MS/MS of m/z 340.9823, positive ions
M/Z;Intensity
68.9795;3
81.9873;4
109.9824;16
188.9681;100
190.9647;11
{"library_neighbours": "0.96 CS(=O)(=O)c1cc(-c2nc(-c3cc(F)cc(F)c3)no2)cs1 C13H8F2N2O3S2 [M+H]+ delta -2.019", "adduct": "[M+H]+", "candidate_formulas": "C13H9ClN2O3S2 (+2.1 ppm), C12H6Cl2N4O4 (-4.7 ppm), C15H10Cl2O3S (+6.6 ppm); 120 CHNOPSFCl formulas within 10 ppm", "formula": "C13H9ClN2O3S2", "fragments": "81.9873 C4H2S+", "smiles": "CS(=O)(=O)c1cc(-c2nc(-c3cccc(Cl)c3)no2)cs1", "instrument": "Bruker timsTOF Pro 2", "collision_energy": "40 eV", "ccs": "180.2"}
